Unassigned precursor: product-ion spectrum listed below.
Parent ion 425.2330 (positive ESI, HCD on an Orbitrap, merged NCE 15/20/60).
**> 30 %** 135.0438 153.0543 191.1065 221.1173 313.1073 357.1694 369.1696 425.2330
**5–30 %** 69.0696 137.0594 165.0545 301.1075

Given [M+H]+, one obtains M = 425.2330 - 1.0073 = 424.2257 Da.
Neutral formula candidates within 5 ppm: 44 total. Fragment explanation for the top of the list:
C19H32N6O3S +0.2 ppm, 100%
C26H32O5 +1.8 ppm, 100%
C14H33ClN10OS +2.2 ppm, 100%
C24H34F2O2S +2.3 ppm, 100%
C19H35ClF2N4S +4.3 ppm, 100%
Tied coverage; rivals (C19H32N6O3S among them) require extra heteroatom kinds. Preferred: C26H32O5, +1.8 ppm, RDBE 11.
Subformula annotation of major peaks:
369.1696 C22H25O5+, loss of butene (C4H8)
357.1694 C21H25O5+, loss of isoprene (C5H8)
313.1073 C18H17O5+, loss of C8H16
221.1173 C13H17O3+, loss of C13H16O2
191.1065 C12H15O2+, loss of C14H18O3
153.0543 C8H9O3+, loss of C18H24O2
137.0594 C8H9O2+, loss of C18H24O3
135.0438 C8H7O2+, loss of C18H26O3
69.0696 C5H9+, loss of C21H24O5; prenyl cation
State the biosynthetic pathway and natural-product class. Shikimates and Phenylpropanoids / Isoflavonoids
On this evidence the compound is Licoricidin (C26H32O5), SMILES COc1c(CC=C(C)C)c(O)cc2c1CC(c1ccc(O)c(CC=C(C)C)c1O)CO2.
